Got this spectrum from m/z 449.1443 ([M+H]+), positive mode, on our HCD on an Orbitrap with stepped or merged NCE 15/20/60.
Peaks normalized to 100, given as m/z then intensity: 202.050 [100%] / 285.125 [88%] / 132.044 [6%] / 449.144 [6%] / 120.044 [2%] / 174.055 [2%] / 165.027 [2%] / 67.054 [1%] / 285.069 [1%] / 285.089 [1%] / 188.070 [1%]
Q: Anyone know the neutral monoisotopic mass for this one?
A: 448.1358
Q: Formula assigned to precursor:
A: C21H20F3N4O4+
Q: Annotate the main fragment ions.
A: 202.050 C11H8NO3+, 132.044 C8H6NO+
Q: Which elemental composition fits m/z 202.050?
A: C11H8NO3+
Q: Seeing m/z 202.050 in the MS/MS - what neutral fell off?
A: C10H12F3N3O
Q: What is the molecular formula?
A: C21H19F3N4O4
Q: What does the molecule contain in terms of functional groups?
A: amide; imide; benzene ring; piperidine; pyrimidine; trifluoromethyl
Q: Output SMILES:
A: O=C(c1ccc(N2C(=O)CCC2=O)cc1)N1CCC(Oc2nccc(C(F)(F)F)n2)CC1
